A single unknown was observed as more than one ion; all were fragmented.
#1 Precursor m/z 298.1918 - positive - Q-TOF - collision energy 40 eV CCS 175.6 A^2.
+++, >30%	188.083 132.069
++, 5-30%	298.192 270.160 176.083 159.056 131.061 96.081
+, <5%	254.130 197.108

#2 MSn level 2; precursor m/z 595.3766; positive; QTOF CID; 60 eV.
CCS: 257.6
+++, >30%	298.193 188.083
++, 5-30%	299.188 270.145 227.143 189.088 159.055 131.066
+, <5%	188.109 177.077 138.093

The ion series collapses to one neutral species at 297.1845 from 298.1918 as [M+H]+; 297.1847 from 595.3766 as [2M+H]+.
What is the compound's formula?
C18H23N3O
Key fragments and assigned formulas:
from the [2M+H]+ precursor, 298.193 C18H24N3O+, 188.083 C10H10N3O+, 159.055 C9H7N2O+
Elucidated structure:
CC(C)C1N(C(=O)c2cccc3ncn(C)c23)CC12CCC2
